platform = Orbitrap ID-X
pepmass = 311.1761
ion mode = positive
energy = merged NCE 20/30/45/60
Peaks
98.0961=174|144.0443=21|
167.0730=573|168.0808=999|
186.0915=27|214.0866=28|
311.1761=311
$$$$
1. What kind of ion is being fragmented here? [M+H]+
2. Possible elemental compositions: C12H22N8S (0.0 ppm), C14H25F3N2S (-0.7 ppm), C19H22N2O2 (+2.2 ppm), C16H26ClF3 (+4.2 ppm), C11H26N4O4S (+4.3 ppm); 13 CHNOPSFCl formulas within 5 ppm
3. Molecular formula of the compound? C19H22N2O2
4. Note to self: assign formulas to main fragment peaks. 168.0808 C12H10N+; 167.0730 C12H9N+; 98.0961 C6H12N+
5. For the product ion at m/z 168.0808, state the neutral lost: C7H13NO2
6. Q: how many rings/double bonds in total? 10
7. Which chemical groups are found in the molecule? amide, alcohol, benzene ring, pyridine, piperidine
8. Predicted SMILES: CC1CCC(O)CN1C(=O)c1nc2ccccc2cc1C1CC1
